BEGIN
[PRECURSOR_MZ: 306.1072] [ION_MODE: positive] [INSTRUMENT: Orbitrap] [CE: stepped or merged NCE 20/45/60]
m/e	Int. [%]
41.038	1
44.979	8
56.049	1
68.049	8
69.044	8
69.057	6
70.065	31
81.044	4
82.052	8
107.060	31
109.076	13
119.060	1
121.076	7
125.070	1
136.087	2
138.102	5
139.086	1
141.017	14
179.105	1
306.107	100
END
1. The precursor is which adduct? [M+H]+
2. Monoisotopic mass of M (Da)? 305.0998
3. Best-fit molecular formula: C15H16FN3OS
4. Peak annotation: 141.017 C7H6FS+, 109.076 C6H9N2+, 107.060 C6H7N2+, 82.052 C4H6N2+, 70.065 C4H8N+, 69.044 C3H5N2+, 68.049 C4H6N+, 44.979 CHS+
5. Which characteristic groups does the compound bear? amide, thioether, benzene ring, imidazole, aryl fluoride
6. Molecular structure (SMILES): O=C(CSc1ccc(F)cc1)N1CC(Cn2ccnc2)C1
